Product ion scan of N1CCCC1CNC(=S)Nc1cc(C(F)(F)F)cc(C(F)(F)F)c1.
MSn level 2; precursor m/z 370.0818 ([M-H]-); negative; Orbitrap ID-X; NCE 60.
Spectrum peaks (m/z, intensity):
213.014 <5>  220.018 <4>  228.025 <100>  235.029 <4>  238.009 <4>  253.020 <28>  267.036 <9>  336.094 <15>
